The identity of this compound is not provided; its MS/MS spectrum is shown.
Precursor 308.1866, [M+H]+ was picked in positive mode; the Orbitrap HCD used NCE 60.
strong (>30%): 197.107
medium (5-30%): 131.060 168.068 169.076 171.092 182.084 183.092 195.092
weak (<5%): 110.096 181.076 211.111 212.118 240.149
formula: C18H21N5
smiles: c1cnc2nc(C3CCN(CCn4cccn4)CC3)ccc2c1
